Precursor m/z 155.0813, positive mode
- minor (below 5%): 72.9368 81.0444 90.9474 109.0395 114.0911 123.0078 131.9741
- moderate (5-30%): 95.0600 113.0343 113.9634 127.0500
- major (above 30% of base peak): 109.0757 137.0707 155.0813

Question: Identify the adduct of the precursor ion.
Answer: [M+H]+
Question: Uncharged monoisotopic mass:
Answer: 154.0742
Question: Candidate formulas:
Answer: C7H10N2O2 (-1.3 ppm)
Question: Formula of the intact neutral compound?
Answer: C7H10N2O2
Question: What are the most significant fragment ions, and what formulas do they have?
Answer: 137.0707 C7H9N2O+, 109.0757 C6H9N2+, 95.0600 C5H7N2+
Question: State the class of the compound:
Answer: Organoheterocyclic compounds > Azoles
Question: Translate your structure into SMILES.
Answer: CC(Cc1cnc[nH]1)C(=O)O
Question: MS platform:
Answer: Orbitrap ID-X
Question: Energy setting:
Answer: NCE 20%
